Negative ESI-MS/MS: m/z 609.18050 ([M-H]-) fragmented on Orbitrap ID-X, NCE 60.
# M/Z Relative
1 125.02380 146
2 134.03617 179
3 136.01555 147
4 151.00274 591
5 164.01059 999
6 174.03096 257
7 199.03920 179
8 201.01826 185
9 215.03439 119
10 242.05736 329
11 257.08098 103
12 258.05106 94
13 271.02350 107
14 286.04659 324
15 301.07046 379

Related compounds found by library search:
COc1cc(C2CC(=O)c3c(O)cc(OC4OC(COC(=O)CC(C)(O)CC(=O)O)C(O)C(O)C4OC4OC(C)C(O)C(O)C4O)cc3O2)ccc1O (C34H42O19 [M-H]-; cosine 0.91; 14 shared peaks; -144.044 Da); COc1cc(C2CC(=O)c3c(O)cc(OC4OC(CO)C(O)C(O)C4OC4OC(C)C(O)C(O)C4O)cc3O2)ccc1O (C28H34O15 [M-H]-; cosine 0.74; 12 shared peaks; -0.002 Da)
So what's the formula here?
C28H34O15
Enter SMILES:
COc1ccc(C2CC(=O)c3c(O)cc(OC4OC(COC5OC(C)C(O)C(O)C5O)C(O)C(O)C4O)cc3O2)cc1O
What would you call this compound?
hesperidin
The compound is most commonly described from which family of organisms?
Rutaceae
